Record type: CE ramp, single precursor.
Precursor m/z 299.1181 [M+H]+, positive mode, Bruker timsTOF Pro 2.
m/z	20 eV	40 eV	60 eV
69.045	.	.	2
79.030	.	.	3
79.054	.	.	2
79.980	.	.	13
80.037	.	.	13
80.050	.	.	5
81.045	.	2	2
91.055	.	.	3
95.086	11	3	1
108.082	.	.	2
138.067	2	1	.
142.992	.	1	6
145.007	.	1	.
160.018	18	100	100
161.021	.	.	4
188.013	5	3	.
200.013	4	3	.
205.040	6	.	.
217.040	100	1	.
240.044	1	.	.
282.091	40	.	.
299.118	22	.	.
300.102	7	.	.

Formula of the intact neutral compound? C12H18N4O3S
Candidate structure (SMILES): CC1(C)C2CN(C(=O)Cn3cc(S(N)(=O)=O)cn3)CC21
Name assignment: 1-(2-{6,6-dimethyl-3-azabicyclo[3.1.0]hexan-3-yl}-2-oxoethyl)-1H-pyrazole-4-sulfonamide
